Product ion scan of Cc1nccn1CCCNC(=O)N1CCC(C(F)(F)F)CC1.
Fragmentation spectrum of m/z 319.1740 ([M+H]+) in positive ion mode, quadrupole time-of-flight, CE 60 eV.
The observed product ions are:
masses: [77.020,77.039,83.061,91.035,95.011,95.030,97.045,109.026,117.052,118.047,137.058,138.054,152.069,154.085,160.058,166.098,180.064]
heights: [180,105,76,21,38,49,999,37,767,684,146,345,34,55,32,72,833]
